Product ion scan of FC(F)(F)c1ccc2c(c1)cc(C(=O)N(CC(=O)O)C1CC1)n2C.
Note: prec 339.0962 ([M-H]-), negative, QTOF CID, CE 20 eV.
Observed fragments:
[96.045, 0.08]
[184.037, 0.22]
[198.053, 0.83]
[212.069, 0.08]
[267.111, 0.87]
[295.106, 0.99]
[339.095, 1.00]
